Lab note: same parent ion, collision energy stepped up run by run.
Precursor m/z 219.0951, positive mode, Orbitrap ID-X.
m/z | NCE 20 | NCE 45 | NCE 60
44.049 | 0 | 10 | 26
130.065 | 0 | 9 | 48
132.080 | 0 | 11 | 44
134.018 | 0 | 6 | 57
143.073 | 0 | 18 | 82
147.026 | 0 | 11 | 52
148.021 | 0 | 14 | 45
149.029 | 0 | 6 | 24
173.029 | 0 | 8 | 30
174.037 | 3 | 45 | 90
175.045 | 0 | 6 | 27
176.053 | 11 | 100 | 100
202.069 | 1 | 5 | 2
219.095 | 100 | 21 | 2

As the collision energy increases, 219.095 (C12H15N2S+) gives way to 176.053 (C10H10NS+) as the dominant ion.
{"adduct": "[M+H]+", "formula": "C12H14N2S", "smiles": "c1cc(N2CCNCC2)c2ccsc2c1"}
